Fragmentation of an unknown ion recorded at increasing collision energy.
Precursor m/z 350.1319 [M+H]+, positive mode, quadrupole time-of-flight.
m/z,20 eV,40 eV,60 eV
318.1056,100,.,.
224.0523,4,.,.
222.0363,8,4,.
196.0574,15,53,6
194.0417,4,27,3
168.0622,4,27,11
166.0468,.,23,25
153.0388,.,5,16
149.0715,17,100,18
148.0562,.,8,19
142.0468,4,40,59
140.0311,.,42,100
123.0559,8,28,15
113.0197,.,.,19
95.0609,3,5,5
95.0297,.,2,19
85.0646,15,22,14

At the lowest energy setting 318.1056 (C16H14F2N3O2+) is the base peak; at the highest, 140.0311 (C7H4F2N+) is.
Question: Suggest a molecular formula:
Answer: C17H17F2N3O3
Question: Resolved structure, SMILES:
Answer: COC1(c2noc(C3CC(=O)N(c4ccc(F)cc4F)C3)n2)CCC1
